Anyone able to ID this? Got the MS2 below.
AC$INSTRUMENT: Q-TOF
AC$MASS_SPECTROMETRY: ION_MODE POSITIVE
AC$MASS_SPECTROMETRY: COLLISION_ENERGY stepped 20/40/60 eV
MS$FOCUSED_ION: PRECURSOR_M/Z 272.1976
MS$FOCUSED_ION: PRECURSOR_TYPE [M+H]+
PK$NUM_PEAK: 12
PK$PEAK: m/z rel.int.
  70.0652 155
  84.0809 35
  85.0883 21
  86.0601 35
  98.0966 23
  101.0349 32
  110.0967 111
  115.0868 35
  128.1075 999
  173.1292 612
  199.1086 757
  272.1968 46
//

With [M+H]+ as the ion type, we get M = 272.1976 - 1.0073 = 271.1903.
Got 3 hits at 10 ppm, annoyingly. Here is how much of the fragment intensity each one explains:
C13H25N3O3 +2.7 ppm, 100%
C11H22FN7 -6.4 ppm, 12%
C13H25F4N -7.3 ppm, 1%
Peak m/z 173.1292 is consistent with C8H17N2O2+, a subformula of C13H25N3O3 but not of C11H22FN7.
Result: C13H25N3O3 explains the most MS/MS signal at +2.7 ppm, RDBE 3.
Given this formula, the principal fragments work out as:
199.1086 C9H15N2O3+, loss of C4H11N
173.1292 C8H17N2O2+, loss of C5H9NO
128.1075 C7H14NO+, loss of C6H12N2O2
115.0868 C5H11N2O+, loss of C8H15NO2
110.0967 C7H12N+, loss of C6H14N2O3
101.0349 C3H5N2O2+, loss of C10H21NO
86.0601 C4H8NO+, loss of C9H18N2O2
84.0809 C5H10N+, loss of C8H16N2O3
70.0652 C4H8N+, loss of C9H18N2O3
The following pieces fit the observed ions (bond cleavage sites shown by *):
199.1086 *C(=O)NC(=O)CN1CC(C)OC(C)C1
173.1292 *NC(=O)CN1CC(C)OC(C)C1
128.1075 *CN1CC(C)OC(C)C1
115.0868 *NC(=O)NC(C)(C)C
Record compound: 3-tert-butyl-1-[2-(2,6-dimethylmorpholin-4-yl)acetyl]urea [C13H25N3O3] CC1CN(CC(=O)NC(=O)NC(C)(C)C)CC(C)O1
